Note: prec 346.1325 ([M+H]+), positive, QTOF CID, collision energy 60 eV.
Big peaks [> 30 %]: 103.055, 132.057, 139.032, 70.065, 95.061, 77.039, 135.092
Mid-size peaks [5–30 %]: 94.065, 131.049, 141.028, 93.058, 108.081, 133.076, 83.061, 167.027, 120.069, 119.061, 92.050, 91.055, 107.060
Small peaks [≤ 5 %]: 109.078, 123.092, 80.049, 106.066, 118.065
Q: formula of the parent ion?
C18H21ClN3O2+
What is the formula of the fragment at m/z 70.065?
C4H8N+
Suggest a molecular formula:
C18H20ClN3O2
Functional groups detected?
amide, benzene ring, pyrrolidine, pyrazole, aryl chloride
Please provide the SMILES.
Cn1cc(C2CCCN2C(=O)C2COc3ccc(Cl)cc3C2)cn1
